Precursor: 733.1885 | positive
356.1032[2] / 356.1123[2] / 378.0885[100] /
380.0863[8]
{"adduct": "[2M+Na]+", "formula": "C18H17N3O3S", "instrument": "Bruker timsTOF Pro 2", "collision_energy": "40 eV", "ccs": "265.7"}
